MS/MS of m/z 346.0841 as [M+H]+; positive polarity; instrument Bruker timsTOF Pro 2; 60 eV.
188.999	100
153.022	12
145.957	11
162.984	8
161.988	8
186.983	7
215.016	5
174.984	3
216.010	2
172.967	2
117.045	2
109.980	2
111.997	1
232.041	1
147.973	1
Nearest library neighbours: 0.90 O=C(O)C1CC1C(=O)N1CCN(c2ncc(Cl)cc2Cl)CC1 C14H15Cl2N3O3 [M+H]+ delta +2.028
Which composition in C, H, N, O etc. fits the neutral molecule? C13H17Cl2N5O2
Formula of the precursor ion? C13H18Cl2N5O2+
Exercise: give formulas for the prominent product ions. 215.016 C9H9Cl2N2+, 188.999 C7H7Cl2N2+, 186.983 C7H5Cl2N2+, 162.984 C5H5Cl2N2+, 145.957 C5H2Cl2N+
Predicted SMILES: NC(=O)NCCC(=O)N1CCN(c2ncc(Cl)cc2Cl)CC1
